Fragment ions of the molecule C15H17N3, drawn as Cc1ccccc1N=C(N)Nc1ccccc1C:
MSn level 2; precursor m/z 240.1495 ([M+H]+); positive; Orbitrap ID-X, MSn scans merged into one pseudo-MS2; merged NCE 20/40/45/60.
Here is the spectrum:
240.150 100
106.065 80
133.076 72
108.081 72
91.054 38
116.049 28
89.039 27
65.039 27
93.057 27
223.123 24
63.023 14
79.054 13
